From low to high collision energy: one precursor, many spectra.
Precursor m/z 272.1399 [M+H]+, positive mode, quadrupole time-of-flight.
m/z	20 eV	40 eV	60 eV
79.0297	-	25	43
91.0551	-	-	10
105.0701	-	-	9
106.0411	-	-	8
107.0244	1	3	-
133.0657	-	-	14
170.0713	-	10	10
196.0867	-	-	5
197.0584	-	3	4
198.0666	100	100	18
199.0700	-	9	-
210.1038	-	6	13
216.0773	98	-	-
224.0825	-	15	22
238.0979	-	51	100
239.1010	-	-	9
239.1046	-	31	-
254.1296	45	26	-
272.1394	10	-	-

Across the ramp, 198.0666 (C11H8N3O+) is the base peak at the low end and 238.0979 (C14H12N3O+) at the high end.
Formula	C15H17N3O2
Smiles	CC(C)(C)c1ccc(O)c(NC(=O)c2cnccn2)c1
